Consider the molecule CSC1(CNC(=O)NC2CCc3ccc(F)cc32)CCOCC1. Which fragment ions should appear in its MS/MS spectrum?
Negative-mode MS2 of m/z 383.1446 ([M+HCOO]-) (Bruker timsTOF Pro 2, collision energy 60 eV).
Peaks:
80.050=32;82.065=90;95.029=42;95.032=30;112.077=85;148.057=100;174.163=7
CCS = 191.9
